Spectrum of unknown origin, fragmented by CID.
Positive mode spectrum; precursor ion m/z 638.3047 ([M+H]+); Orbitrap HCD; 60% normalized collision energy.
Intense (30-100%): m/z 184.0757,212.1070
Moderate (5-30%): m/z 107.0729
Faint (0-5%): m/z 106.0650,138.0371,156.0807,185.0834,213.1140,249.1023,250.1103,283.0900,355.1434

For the [M+H]+ case the neutral comes to 638.3047 - 1.0073 = 637.2974 Da.
Elemental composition C38H43N3O4S (0.0 ppm, RDBE 19), picked from 264 formulas within 5 ppm.
Diagnostic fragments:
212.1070 C14H14NO+, loss of C24H30N2O3S
184.0757 C12H10NO+, loss of C26H34N2O3S
107.0729 C7H9N+, loss of C31H35N2O4S
These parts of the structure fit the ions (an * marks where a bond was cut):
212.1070 *Cc1ccc(-c2ccc(OCC)nc2)cc1
107.0729 *Cc1ccc(C)cn1
Which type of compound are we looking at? Phenylpyridines
Which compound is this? Fiboflapon, C38H43N3O4S, SMILES CCOc1ccc(-c2ccc(Cn3c(CC(C)(C)C(=O)O)c(SC(C)(C)C)c4cc(OCc5ccc(C)cn5)ccc43)cc2)cn1.
